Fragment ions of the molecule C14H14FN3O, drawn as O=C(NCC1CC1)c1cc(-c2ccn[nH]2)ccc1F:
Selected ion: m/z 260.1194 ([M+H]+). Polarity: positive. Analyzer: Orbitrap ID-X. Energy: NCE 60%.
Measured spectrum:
189.046 60
163.066 18
161.051 100
160.043 21
152.050 40
141.045 6
136.056 13
134.040 99
133.045 16
107.029 25
55.054 43
44.013 8
